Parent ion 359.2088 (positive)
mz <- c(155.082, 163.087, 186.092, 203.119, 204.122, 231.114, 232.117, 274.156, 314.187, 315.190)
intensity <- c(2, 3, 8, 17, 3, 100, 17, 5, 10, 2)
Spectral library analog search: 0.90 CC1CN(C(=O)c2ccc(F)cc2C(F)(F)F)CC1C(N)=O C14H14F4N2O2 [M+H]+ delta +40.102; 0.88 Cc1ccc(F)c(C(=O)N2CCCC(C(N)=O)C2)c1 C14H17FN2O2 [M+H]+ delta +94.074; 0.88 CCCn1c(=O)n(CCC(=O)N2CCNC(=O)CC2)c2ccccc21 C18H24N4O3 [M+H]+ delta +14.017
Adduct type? [M+H]+
What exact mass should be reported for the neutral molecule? 358.2005
Formulas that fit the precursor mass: C12H32ClN6O2P (+0.7 ppm), C18H31ClN2O3 (-2.2 ppm), C19H26N4O3 (+2.9 ppm), C17H28F2N4S (+3.5 ppm); 44 CHNOPSFCl formulas within 10 ppm
Molecular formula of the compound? C19H26N4O3
Fragmentation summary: 314.187 C18H24N3O2+; 274.156 C15H20N3O2+; 231.114 C13H15N2O2+; 203.119 C12H15N2O+; 186.092 C12H12NO+
Proposed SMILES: NC(=O)C1CCCN(c2ccc(C(=O)NC3CCCCNC3=O)cc2)C1
MS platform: Bruker timsTOF Pro 2
Energy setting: 40 eV
Collision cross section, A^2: 198.8
